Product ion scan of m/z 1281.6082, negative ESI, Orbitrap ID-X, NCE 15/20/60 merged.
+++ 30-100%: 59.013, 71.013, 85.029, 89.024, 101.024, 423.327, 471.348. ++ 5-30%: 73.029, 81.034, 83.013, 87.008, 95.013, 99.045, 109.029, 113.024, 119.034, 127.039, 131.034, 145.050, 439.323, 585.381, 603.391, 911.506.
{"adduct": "[M+HCOO]-", "formula": "C59H96O27", "precursor_ion": "C60H97O29-", "class": "Lipids and lipid-like molecules / Prenol lipids", "name": "Macranthoidin A", "smiles": "CC1OC(OC2C(OC3CCC4(C)C(CCC5(C)C4CC=C4C6CC(C)(C)CCC6(C(=O)OC6OC(COC7OC(CO)C(O)C(O)C7O)C(O)C(O)C6O)CCC45C)C3(C)CO)OCC(O)C2O)C(O)C(OC2OC(CO)C(O)C(O)C2O)C1O", "main_family": "Caprifoliaceae"}
